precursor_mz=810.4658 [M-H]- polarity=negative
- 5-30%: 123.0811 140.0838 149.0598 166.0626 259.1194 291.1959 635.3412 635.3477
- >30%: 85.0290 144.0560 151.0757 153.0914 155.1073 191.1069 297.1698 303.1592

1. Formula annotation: C43H65N5O10
2. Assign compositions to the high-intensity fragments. 259.1194 C13H15N4O2-; 144.0560 C8H6N3-; 85.0290 C4H5O2-
3. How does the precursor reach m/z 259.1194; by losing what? C30H49NO8
4. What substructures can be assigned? lactone; ketone; alcohol; methoxy; tertiary amine; carbamate; pyridine
5. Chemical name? Telithromycin
6. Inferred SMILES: CCC1OC(=O)C(C)C(=O)C(C)C(OC2OC(C)CC(N(C)C)C2O)C(C)(OC)CC(C)C(=O)C(C)C2N(CCCCn3cnc(-c4cccnc4)c3)C(=O)OC12C
7. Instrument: Orbitrap ID-X
8. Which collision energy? merged NCE 20/30/60
